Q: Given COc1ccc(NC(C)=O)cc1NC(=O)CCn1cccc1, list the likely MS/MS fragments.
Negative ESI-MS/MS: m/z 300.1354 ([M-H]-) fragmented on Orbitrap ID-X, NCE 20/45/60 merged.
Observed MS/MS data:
66.0343   26% C4H4N-
121.0401   5%
122.0479   5%
148.0271   5%
149.0348   15%
164.0583   66% C8H8N2O2-
175.0140   2%
191.0453   35% C9H7N2O3-
201.0660   5% C11H9N2O2-
203.0453   8% C10H7N2O3-
218.0688   3% C11H10N2O3-
219.0765   2% C11H11N2O3-
226.0978   3% C13H12N3O-
233.0921   3% C12H13N2O3-
285.1109   9% C15H15N3O3-
300.1344   100% C16H18N3O3-
